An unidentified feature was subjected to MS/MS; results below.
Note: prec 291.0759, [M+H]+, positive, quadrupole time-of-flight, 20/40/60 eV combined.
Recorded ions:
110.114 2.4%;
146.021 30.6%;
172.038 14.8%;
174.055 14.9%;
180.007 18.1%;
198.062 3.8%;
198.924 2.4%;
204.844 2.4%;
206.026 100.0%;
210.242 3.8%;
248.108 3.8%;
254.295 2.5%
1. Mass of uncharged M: 290.0701
2. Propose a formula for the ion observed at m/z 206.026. C8H7F3NS+
3. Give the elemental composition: C12H13F3N2OS
4. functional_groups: amide; thioether; pyridine; trifluoromethyl
5. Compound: N-cyclopropyl-2-{[5-(trifluoromethyl)pyridin-2-yl]sulfanyl}propanamide
6. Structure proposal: CC(Sc1ccc(C(F)(F)F)cn1)C(=O)NC1CC1
